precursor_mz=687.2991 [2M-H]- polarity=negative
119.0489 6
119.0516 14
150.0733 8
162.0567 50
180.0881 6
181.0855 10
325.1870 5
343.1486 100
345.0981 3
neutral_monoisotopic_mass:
344.1536
Assigned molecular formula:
C19H21FN2O3
Fragmentation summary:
119.0489 C8H7O-
Anyone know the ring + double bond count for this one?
10
Give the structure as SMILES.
O=C(NCCc1cccc(O)c1)N1CCOC(c2cccc(F)c2)C1
Name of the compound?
2-(3-fluorophenyl)-N-[2-(3-hydroxyphenyl)ethyl]morpholine-4-carboxamide
Instrument:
Bruker timsTOF Pro 2
Collision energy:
20/40/60 eV combined
Collision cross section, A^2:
253.4
